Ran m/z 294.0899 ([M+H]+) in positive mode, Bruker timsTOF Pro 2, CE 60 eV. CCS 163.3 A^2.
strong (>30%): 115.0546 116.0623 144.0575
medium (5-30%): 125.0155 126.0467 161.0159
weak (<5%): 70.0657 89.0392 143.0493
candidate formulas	C15H16ClNO3 (+2.6 ppm), C7H14F3N3O6 (-2.9 ppm), C10H16FN3O4S (-6.6 ppm), C8H13ClFN7O2 (+7.8 ppm), C16H11N3O3 (+8.8 ppm); 43 CHNOPSFCl formulas within 10 ppm
formula	C15H16ClNO3
precursor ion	C15H17ClNO3+
fragments	161.0159 C10H6Cl+, 126.0467 C10H6+, 125.0155 C7H6Cl+, 116.0623 C9H8+, 115.0546 C9H7+, 89.0392 C7H5+
rdbe	8
name	1-[2-(2-chlorophenyl)cyclopropanecarbonyl]pyrrolidine-2-carboxylic acid
smiles	c1ccc(C2CC2C(=O)N2CCCC2C(=O)O)c(Cl)c1
